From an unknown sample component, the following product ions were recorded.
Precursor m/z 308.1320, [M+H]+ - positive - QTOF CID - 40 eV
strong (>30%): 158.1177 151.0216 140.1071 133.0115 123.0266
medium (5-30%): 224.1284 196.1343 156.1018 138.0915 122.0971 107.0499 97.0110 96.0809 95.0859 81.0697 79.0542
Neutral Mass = 307.1242
Precursor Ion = C16H22NO3S+
Fragments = 151.0216 C8H7OS+, 133.0115 C8H5S+, 123.0266 C7H7S+
Formula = C16H21NO3S
Smiles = C1CC(CCC(=O)O)CCN1C(=O)C1CC1c1ccsc1
